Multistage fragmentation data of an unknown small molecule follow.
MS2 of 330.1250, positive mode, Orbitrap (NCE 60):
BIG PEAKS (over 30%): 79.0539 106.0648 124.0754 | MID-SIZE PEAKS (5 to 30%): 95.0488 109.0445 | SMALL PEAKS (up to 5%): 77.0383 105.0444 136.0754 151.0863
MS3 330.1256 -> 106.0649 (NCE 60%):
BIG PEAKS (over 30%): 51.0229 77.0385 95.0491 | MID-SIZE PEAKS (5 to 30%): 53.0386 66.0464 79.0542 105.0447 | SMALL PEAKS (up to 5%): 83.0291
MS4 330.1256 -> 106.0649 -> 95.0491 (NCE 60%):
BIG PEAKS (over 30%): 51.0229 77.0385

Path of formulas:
C17H17FN3O3+ -(C10H9FN2O3)-> C7H8N+
What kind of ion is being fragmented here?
[M+H]+
Elemental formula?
C17H16FN3O3
Enter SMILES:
COc1ccc(C)nc1Cn1c(Cc2ccc(F)cc2)noc1=O
